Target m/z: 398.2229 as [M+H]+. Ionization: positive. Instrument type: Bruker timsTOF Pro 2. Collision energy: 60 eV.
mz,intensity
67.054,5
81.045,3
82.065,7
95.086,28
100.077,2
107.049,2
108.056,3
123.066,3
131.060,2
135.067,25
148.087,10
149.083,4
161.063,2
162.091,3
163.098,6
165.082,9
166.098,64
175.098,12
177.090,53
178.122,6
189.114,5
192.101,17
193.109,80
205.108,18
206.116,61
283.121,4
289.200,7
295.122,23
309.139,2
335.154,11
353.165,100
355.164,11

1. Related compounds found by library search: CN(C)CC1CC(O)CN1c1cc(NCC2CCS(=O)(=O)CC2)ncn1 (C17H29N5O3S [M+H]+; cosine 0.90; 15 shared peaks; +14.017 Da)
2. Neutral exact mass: 397.2148
3. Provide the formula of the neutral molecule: C18H31N5O3S
4. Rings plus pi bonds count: 6
5. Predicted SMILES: C(Nc1cc(N2CC(O)CC2CN(C)C)ncn1)C1(C)CCS(=O)(=O)CC1
